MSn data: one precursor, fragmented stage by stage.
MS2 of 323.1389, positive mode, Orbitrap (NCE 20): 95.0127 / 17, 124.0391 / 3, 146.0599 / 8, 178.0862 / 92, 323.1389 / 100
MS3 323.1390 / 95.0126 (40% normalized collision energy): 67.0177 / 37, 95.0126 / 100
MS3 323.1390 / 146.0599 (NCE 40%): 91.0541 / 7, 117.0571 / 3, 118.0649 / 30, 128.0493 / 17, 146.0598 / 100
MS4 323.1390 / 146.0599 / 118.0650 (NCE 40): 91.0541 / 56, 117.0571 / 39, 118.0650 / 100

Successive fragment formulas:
C19H19N2O3+, minus C14H16N2O gives C5H3O2+
C19H19N2O3+, minus C10H11NO2 gives C9H8NO+, minus CO gives C8H8N+
{"adduct": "[M+H]+", "formula": "C19H18N2O3", "smiles": "O=C(c1ccoc1)N1CCC(Oc2cccc3cccnc23)CC1"}
